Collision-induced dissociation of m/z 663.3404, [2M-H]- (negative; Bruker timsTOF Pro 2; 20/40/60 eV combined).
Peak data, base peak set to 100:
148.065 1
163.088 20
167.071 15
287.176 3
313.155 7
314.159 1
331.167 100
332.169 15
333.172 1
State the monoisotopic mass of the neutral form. 332.1736. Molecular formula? C18H24N2O4. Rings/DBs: 8. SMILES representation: C1CCCCC1(CC(=O)Nc1ccc(N(C)C(C)=O)cc1)C(=O)O.
